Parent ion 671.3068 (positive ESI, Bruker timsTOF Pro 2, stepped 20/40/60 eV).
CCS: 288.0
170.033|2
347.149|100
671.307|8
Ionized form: [2M+Na]+
What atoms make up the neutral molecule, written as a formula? C18H20N4O2
Q: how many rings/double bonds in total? 11
Resolved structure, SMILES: CC1COC(c2ccccc2)CN1Cc1cc(=O)n2nccc2[nH]1
